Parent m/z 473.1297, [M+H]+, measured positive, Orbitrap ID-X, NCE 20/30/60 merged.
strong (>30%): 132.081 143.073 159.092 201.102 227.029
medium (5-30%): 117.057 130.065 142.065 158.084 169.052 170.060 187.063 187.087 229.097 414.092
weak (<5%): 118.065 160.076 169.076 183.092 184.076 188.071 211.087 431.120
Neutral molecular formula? C22H18F6N2O3
Suggested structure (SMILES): CC(=O)NC(Cc1c[nH]c2ccccc12)C(=O)OCc1cc(C(F)(F)F)cc(C(F)(F)F)c1
